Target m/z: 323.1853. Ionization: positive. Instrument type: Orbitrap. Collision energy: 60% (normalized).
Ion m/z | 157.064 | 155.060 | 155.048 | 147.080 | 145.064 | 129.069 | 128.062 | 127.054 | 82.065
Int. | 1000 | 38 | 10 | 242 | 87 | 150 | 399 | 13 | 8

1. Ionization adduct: [M+H]+
2. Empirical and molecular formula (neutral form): C19H22N4O
3. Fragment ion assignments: 157.064 C11H9O+; 145.064 C10H9O+; 129.069 C10H9+; 128.062 C10H8+
4. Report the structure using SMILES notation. Cn1cnnc1C1CCN(C(=O)c2ccc3c(c2)CCC=C3)CC1
